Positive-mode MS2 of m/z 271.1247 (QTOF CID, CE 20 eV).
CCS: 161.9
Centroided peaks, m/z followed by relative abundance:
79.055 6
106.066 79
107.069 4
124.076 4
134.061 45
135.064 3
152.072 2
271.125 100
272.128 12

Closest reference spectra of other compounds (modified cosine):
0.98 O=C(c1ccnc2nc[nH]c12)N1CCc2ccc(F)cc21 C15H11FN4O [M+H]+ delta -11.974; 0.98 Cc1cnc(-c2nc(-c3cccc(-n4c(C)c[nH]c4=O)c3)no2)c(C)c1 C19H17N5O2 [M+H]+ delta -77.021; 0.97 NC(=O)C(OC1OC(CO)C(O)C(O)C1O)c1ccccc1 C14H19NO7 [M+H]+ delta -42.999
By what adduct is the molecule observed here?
[M+H]+
Formulas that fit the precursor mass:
C13H16F2N2O2 (-2.1 ppm), C16H15FN2O (+2.2 ppm), C10H17F3N2O3 (-6.3 ppm), C12H24Cl2O2 (+7.7 ppm), C11H18N4O2S (+8.8 ppm); 23 CHNOPSFCl formulas within 10 ppm
What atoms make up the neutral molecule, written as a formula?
C16H15FN2O
Which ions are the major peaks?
134.061 C8H8NO+
Substructure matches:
amide, benzene ring, pyridine, aryl fluoride
Please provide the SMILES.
CCc1cccc(C(=O)N2CCc3cc(F)ccc32)n1
